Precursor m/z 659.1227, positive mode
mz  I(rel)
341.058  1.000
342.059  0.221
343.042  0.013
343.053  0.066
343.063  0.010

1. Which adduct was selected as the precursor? [2M+Na]+
2. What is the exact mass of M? 318.0674
3. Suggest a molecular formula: C15H14N2O4S
4. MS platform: Bruker timsTOF Pro 2
5. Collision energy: 40 eV
6. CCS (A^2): 242.5
